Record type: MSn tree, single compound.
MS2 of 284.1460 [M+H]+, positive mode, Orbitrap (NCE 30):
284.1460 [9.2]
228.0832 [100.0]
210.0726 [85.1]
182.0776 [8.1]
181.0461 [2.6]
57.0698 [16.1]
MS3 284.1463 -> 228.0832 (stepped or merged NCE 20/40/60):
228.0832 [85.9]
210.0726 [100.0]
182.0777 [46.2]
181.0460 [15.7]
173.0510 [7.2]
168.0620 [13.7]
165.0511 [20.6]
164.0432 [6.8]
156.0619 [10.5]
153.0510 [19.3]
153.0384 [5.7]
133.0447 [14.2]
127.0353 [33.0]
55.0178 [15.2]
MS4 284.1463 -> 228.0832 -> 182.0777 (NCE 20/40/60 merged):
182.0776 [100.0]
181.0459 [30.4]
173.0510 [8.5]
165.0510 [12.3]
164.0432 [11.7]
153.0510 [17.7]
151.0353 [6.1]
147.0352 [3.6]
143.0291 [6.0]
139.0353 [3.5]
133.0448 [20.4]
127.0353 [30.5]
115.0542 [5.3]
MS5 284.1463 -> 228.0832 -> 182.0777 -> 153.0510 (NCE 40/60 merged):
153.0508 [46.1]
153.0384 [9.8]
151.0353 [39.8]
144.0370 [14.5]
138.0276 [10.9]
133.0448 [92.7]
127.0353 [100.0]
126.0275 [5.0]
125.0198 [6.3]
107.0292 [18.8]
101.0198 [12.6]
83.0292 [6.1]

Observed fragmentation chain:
C15H20F2NO2+ -(C4H8)-> C11H12F2NO2+ -(CH2O2)-> C10H10F2N+ -(CH3N)-> C9H7F2+
- Empirical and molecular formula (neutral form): C15H19F2NO2
- Deduced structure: C1C(C(=O)O)C(c2ccc(F)cc2F)CN1C(C)(C)C
